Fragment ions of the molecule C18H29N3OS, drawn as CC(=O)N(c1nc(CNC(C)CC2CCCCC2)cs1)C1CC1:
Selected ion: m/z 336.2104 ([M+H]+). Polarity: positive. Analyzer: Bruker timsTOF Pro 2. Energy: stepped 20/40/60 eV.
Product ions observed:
195.0592	1000
120.0685	714
336.2106	650
153.0484	501
128.0167	360
119.0605	210
100.0218	114
113.0298	88
136.0219	73
197.0570	55
212.0856	55
126.0374	53
CCS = 185.0
